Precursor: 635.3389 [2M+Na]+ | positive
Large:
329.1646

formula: C17H23FN2O2
rdbe: 7
instrument: Bruker timsTOF Pro 2
collision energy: 40 eV
ccs: 261.1
